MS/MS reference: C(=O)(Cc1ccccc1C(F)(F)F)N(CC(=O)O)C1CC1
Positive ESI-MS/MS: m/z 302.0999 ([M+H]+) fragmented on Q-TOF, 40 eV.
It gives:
{"x": [159.042,109.046,70.066,116.071,148.057], "rel": [999,111,70,26,21], "ion": ["C8H6F3+","","C4H8N+","C5H10NO2+",""]}
